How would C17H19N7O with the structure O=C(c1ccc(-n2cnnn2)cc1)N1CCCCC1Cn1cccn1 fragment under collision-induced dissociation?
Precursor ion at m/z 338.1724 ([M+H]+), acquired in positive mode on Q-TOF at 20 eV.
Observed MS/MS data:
98.0973 3 C6H12N+
145.0405 20 C8H5N2O+
166.1347 12 C9H16N3+
242.1294 100 C14H16N3O+
Collision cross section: 186.0
